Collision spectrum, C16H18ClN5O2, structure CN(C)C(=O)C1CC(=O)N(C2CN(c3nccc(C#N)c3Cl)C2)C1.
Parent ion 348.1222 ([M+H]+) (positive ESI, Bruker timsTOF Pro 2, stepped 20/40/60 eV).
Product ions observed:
  72.0457:54
  103.0286:22
  130.0413:23
  136.9905:218
  139.0071:36
  140.0716:119
  154.0864:58
  156.0562:223
  157.0985:21
  164.0015:30
  166.0172:197
  183.1136:36
  185.0833:33
  191.0259:36
  192.0328:1000
  204.0325:68
  221.0591:66
  348.1228:808
